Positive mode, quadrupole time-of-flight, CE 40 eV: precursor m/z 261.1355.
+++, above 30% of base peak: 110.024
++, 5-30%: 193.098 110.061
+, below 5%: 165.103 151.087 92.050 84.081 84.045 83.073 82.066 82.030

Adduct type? [M+H]+
Molecular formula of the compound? C13H16N4O2
Compound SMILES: Cc1cc(C(=O)N2CCCC2Cn2cccn2)no1
